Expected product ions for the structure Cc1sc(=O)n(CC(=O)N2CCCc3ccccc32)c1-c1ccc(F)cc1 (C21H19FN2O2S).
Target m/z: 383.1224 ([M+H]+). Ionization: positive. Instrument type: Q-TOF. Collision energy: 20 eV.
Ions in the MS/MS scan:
**+++ (> 30 %)** 222.0392 250.0341
**++ (5–30 %)** 194.0443 224.0365 252.0313
Ion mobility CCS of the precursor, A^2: 178.4
